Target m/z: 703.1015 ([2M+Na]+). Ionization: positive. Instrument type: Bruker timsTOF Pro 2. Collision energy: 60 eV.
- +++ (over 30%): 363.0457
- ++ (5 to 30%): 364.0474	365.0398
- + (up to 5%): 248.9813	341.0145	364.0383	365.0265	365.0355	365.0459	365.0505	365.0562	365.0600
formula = C14H16N2O4S2
